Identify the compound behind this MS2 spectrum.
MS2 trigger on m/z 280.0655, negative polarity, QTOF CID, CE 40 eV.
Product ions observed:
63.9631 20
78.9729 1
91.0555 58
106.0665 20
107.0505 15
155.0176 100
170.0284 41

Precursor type [M-H]-; M(neutral) = 280.0655 + 1.0073 = 281.0728 Da.
31 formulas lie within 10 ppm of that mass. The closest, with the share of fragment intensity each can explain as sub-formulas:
C10H16FNO5S -1.9 ppm, 100%
C13H15NO4S +2.1 ppm, 100%
C10H19NO4S2 -9.9 ppm, 100%
Explained-intensity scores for C13H15NO4S and C10H19NO4S2 are indistinguishable; the molecular formula is C13H15NO4S (+2.1 ppm, RDBE 7).
My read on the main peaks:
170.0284 C7H8NO2S-, loss of C6H6O2
155.0176 C7H7O2S-, loss of C6H7NO2
91.0555 C7H7-, loss of C6H7NO4S
63.9631 O2S-, loss of C13H14NO2
For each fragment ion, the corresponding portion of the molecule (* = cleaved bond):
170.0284 *NS(=O)(=O)c1ccc(C)cc1
155.0176 *S(=O)(=O)c1ccc(C)cc1
91.0555 *c1ccc(C)cc1
Best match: C#CCCC(NS(=O)(=O)c1ccc(C)cc1)C(=O)O [C13H15NO4S]
